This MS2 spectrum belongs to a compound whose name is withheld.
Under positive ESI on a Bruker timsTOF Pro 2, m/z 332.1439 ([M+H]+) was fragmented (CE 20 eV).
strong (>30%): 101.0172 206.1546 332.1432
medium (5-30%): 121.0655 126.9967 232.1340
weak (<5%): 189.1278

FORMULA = C17H21N3O2S
NAME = 2-(4-methoxyphenyl)-N-(1,3-thiazol-2-yl)azepane-1-carboxamide
SMILES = COc1ccc(C2CCCCCN2C(=O)Nc2nccs2)cc1
